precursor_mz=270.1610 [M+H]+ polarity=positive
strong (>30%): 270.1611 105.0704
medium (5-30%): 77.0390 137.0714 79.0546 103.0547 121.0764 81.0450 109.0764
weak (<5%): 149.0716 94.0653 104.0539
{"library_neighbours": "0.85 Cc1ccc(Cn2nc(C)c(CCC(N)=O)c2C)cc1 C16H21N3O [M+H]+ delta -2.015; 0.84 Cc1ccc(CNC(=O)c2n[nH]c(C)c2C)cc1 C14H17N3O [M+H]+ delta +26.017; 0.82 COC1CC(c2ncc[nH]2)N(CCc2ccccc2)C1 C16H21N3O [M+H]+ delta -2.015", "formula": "C16H19N3O", "fragments": "137.0714 C7H9N2O+, 121.0764 C7H9N2+, 109.0764 C6H9N2+, 105.0704 C8H9+, 103.0547 C8H7+, 81.0450 C4H5N2+, 79.0546 C6H7+, 77.0390 C6H5+", "smiles": "Cc1cccc(CNC(=O)C2CCc3cncn3C2)c1", "name": "N-[(3-methylphenyl)methyl]-5H,6H,7H,8H-imidazo[1,5-a]pyridine-6-carboxamide", "instrument": "Bruker timsTOF Pro 2", "collision_energy": "stepped 20/40/60 eV", "ccs": "168.9"}
